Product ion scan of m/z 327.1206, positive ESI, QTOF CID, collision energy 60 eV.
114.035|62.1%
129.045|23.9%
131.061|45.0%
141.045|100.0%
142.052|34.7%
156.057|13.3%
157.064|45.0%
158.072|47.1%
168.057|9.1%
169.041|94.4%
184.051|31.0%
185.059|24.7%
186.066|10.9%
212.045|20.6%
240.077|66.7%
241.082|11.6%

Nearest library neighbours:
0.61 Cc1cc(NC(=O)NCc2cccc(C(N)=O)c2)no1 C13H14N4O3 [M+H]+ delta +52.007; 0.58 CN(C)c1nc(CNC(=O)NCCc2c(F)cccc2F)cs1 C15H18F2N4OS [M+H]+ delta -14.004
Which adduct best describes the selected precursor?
[M+H]+
Formula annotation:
C15H14N6O3
Write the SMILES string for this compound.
O=C(CCn1cncn1)Nc1cccc(-n2ccc(C(=O)O)n2)c1
